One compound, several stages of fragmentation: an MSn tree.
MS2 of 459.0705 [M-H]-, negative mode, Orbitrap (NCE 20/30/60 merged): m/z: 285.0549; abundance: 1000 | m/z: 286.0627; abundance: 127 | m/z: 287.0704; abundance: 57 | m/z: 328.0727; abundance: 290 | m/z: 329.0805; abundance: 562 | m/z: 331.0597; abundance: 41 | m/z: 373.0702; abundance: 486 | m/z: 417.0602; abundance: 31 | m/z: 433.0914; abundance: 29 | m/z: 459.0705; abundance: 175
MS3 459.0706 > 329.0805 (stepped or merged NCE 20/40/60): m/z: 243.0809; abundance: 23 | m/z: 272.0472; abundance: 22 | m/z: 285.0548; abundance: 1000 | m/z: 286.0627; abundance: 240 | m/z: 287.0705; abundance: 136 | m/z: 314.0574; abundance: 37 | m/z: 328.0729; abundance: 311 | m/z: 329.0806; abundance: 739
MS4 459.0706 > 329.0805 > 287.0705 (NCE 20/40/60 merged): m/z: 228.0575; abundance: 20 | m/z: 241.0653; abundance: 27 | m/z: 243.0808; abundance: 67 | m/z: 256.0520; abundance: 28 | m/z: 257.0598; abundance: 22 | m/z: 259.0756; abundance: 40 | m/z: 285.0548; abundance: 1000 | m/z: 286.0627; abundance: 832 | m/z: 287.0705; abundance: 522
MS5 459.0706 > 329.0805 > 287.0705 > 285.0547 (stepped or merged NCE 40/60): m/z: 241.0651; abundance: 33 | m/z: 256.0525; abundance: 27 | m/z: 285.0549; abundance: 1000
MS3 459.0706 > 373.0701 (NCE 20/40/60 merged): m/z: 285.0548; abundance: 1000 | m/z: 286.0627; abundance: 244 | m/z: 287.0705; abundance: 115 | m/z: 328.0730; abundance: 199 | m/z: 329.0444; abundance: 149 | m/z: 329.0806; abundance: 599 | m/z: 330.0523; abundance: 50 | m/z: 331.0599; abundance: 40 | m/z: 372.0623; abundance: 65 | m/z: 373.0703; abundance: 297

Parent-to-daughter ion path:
C25H15O9- -(C4H2O5)-> C21H13O4- -(C2H2O)-> C19H11O3- -(H2)-> C19H9O3-
C25H15O9- -(C3H2O3)-> C22H13O6-
- Identify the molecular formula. C25H16O9
- Chemical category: 1-benzopyrans
- What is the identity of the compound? 6-Carboxyfluorescein diacetate
- Enter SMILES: CC(=O)Oc1ccc2c(c1)Oc1cc(OC(C)=O)ccc1C21OC(=O)c2ccc(C(=O)O)cc21
